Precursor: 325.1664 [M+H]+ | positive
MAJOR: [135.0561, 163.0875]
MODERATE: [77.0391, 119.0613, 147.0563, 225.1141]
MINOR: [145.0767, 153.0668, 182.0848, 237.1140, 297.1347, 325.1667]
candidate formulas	C11H20N10S (-0.6 ppm), C18H20N4O2 (+1.5 ppm), C10H25ClN8S (-6.2 ppm), C14H26ClFN2O3 (-7.6 ppm); 35 CHNOPSFCl formulas within 10 ppm
formula	C18H20N4O2
precursor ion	C18H21N4O2+
fragments	225.1141 C13H13N4+; 163.0875 C9H11N2O+; 135.0561 C7H7N2O+
rdbe	11
smiles	CCn1nc(C2CC2)cc1C(=O)N1CCC(=O)Nc2ccccc21
name	5-(3-cyclopropyl-1-ethyl-1H-pyrazole-5-carbonyl)-2,3,4,5-tetrahydro-1H-1,5-benzodiazepin-2-one
instrument	Bruker timsTOF Pro 2
collision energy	40 eV
ccs	177.3
